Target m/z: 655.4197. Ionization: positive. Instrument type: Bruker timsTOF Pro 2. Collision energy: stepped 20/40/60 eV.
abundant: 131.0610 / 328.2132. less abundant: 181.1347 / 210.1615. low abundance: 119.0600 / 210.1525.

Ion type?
[2M+H]+
Neutral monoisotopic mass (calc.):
327.2059
Give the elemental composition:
C18H25N5O
Assign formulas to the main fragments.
328.2132 C18H26N5O+, 210.1615 C11H20N3O+, 181.1347 C10H17N2O+, 131.0610 C8H7N2+
Canonical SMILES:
CN1CCCC2(CCN(C(=O)NCc3cnn4ccccc34)C2)C1
